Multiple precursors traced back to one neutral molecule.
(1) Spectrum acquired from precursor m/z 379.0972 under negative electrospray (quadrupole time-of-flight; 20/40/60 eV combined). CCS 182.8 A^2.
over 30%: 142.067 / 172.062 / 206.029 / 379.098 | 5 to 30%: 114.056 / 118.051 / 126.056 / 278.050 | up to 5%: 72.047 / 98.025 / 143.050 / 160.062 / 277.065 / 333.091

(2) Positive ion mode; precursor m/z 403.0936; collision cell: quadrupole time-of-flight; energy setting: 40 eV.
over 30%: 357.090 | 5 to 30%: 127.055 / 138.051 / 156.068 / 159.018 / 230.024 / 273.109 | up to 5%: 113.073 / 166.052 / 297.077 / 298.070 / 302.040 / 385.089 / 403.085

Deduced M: 380.1045 from 379.0972 as [M-H]-; 380.1044 from 403.0936 as [M+Na]+.
Which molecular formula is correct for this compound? C17H20N2O6S
Give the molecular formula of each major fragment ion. from the [M+Na]+ precursor, 385.089 C17H18N2NaO5S+; 357.090 C16H18N2NaO4S+; 127.055 C10H7+; 113.073 C5H9N2O+
2D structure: CC(O)(CNC(=O)CCNS(=O)(=O)c1ccc2ccccc2c1)C(=O)O
